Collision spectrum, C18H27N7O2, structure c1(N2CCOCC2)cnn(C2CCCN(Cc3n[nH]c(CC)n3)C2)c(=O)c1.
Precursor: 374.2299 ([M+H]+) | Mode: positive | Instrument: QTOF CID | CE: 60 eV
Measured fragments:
strong (>30%): 110.071 [C5H8N3+] 96.081 [C6H10N+]
medium (5-30%): 193.145 [C10H17N4+] 165.115 [C8H13N4+] 164.119 [C9H14N3+] 139.098 [C6H11N4+] 98.071 [C4H8N3+] 84.081 [C5H10N+] 83.072 [C5H9N+] 82.065 [C5H8N+] 68.049 [C4H6N+]
weak (<5%): 148.088 [C8H10N3+] 138.102 [C7H12N3+] 112.087 [C5H10N3+] 94.065 [C6H8N+] 81.057 [C5H7N+] 80.049 [C5H6N+]
Ion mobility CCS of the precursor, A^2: 196.5
